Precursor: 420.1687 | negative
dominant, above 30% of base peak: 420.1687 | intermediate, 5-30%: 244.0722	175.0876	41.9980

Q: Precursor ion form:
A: [M-H]-
Q: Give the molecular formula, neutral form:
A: C22H23N5O4
Q: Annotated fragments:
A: 244.0722 C12H10N3O3-, 175.0876 C10H11N2O-, 41.9980 CNO-
Q: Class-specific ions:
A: 41.9980 = cyanate
Q: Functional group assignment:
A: lactam, imide, urea, benzene ring
Q: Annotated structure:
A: CC1(c2ccc(CNC(=O)Nc3ccc(N4CCCC4=O)cc3)cc2)NC(=O)NC1=O
Q: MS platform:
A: Orbitrap ID-X
Q: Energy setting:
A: NCE 20%
